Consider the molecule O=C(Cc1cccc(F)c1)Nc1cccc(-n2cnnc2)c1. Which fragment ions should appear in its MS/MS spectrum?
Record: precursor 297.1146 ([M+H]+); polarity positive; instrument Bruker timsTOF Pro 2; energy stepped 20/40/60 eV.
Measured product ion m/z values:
(297.115, 100) (C16H14FN4O+) / (187.062, 14) (C9H7N4O+) / (183.061, 2) / (162.067, 3) / (160.075, 26) / (133.064, 20) / (109.045, 22) (C7H6F+) / (93.057, 2) / (92.049, 5) (C6H6N+) / (91.042, 2) / (90.034, 2) (C6H4N+)
